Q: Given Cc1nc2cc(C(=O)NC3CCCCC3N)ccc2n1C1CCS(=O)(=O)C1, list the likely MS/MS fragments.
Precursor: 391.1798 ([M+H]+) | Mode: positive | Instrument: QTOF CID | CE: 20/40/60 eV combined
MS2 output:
big peaks (>30%): 277.066 [C13H13N2O3S+], 374.155 [C19H24N3O3S+], 391.180 [C19H27N4O3S+]
mid-size peaks (5-30%): 131.061 [C8H7N2+], 159.058, 185.073, 251.086 [C12H15N2O2S+], 294.092 [C13H16N3O3S+]
small peaks (<5%): 133.077 [C8H9N2+], 157.077 [C10H9N2+], 249.070 [C12H13N2O2S+]
